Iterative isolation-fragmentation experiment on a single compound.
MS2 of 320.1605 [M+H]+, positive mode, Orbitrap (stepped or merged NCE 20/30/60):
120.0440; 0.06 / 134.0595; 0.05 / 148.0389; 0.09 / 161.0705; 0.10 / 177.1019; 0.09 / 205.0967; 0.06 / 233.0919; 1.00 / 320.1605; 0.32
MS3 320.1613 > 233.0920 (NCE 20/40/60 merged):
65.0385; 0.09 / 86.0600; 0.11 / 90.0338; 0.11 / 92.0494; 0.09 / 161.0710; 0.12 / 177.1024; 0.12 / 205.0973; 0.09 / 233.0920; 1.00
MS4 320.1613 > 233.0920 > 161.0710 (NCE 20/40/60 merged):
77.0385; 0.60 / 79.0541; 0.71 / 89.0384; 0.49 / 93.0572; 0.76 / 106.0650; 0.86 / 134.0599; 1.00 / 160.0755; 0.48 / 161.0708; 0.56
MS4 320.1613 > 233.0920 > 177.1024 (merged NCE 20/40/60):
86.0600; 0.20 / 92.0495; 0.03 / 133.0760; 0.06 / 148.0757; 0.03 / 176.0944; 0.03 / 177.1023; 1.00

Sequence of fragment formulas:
C16H22N3O4+ -(C4H9NO)-> C12H13N2O3+ -(C3H4O2)-> C9H9N2O+
C16H22N3O4+ -(C4H9NO)-> C12H13N2O3+ -(C2O2)-> C10H13N2O+
- Formula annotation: C16H21N3O4
- Structure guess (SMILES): N1(C(=O)c2cc(N)cc(C(=O)N3CCOCC3)c2)CCOCC1
- Give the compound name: 3,5-bis(4-morpholinylcarbonyl)phenylamine
